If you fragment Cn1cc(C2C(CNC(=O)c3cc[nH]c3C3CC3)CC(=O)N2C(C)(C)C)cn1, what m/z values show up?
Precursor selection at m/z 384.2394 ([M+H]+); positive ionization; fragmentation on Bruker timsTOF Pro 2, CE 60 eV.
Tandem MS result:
• 77.039 12
• 79.055 24
• 94.066 2
• 95.061 3
• 104.050 2
• 105.057 3
• 106.066 100
• 121.077 18
• 133.077 12
• 134.060 17
• 135.092 2
• 149.072 3
• 161.071 8
• 166.098 3
• 178.098 4
Collision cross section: 195.1
